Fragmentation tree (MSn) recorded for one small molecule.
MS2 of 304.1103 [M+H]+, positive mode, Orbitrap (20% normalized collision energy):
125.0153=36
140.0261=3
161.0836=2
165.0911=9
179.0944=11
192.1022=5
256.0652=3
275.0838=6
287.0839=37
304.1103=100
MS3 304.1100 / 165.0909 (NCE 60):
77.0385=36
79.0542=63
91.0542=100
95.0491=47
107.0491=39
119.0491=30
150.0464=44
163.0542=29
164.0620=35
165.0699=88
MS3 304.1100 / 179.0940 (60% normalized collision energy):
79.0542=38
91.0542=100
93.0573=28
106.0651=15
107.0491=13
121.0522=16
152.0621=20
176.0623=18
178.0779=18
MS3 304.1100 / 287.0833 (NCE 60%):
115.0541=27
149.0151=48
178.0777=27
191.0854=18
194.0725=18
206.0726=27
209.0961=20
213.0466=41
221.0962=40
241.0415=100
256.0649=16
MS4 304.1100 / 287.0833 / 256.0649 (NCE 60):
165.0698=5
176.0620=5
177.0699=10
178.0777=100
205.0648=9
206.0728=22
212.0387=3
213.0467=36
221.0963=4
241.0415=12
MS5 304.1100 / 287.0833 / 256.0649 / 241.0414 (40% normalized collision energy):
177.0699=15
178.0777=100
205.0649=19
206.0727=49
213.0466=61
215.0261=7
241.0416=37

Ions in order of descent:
C17H19ClNO2+, minus C7H6ClN gives C10H13O2+
C17H19ClNO2+, minus C7H6Cl gives C10H13NO2+
C17H19ClNO2+, minus H3N gives C17H16ClO2+, minus CH3O gives C16H13ClO+, minus CH3 gives C15H10ClO+
{"formula": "C17H18ClNO2", "smiles": "COc1cc2c(cc1OC)C(c1ccc(Cl)cc1)NCC2"}
